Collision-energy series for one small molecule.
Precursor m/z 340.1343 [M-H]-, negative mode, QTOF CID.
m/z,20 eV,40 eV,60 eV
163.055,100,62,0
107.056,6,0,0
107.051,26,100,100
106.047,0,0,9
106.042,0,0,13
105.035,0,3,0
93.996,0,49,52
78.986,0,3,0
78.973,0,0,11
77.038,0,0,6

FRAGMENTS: 107.051 C7H7O-, 106.042 C5H4N3-, 93.996 CH4NO2S-, 78.973 HNO2S-
FORMULA: C15H23N3O4S
SMILES: Cc1ccc(OCCNC(=O)N2CCN(S(C)(=O)=O)CC2)cc1
NAME: 4-methanesulfonyl-N-[2-(4-methylphenoxy)ethyl]piperazine-1-carboxamide
